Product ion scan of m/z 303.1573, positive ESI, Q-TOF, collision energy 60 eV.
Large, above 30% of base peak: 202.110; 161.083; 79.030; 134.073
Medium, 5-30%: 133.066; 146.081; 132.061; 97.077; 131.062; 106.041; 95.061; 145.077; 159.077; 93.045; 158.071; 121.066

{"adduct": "[M+H]+", "formula": "C14H18N6O2", "smiles": "Cc1cc(C)n(-c2ccc(N3CCC(O)(C(N)=O)C3)nn2)n1"}
